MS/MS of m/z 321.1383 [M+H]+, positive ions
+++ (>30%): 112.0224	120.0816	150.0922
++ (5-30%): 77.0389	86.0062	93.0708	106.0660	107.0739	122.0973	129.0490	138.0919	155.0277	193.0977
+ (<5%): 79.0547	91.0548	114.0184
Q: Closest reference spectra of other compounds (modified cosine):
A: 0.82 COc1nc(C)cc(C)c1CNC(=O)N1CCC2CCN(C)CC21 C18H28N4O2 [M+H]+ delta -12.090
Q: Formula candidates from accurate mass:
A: C9H19F3N4O5 (+0.8 ppm), C15H20N4O2S (+1.0 ppm), C12H18F6N2O (-4.1 ppm), C8H20F3N6O2P (-8.5 ppm), C15H25FO2S2 (+9.4 ppm); 48 CHNOPSFCl formulas within 10 ppm
Q: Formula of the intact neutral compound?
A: C15H20N4O2S
Q: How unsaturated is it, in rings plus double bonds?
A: 8
Q: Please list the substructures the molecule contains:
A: methoxy; urea; pyridine; thiazole
Q: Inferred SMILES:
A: COc1nc(C)cc(C)c1CNC(=O)NC(C)c1nccs1
Q: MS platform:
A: Bruker timsTOF Pro 2
Q: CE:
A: stepped 20/40/60 eV
Q: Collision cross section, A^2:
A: 173.3
